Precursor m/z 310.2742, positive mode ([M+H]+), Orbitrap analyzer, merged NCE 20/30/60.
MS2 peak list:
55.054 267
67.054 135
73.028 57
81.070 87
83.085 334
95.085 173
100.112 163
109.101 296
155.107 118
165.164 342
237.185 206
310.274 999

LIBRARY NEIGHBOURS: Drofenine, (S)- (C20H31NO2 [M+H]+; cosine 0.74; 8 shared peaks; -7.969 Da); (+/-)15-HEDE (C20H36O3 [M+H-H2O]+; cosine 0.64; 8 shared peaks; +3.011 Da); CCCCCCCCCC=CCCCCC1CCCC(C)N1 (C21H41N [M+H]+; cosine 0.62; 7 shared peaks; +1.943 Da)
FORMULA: C19H35NO2
FRAGMENTS: 165.164 C12H21+; 109.101 C8H13+; 83.085 C6H11+
CLASS: Carboxylic acid derivatives
NAME: dicyclomine
SMILES: CCN(CC)CCOC(=O)C1(C2CCCCC2)CCCCC1
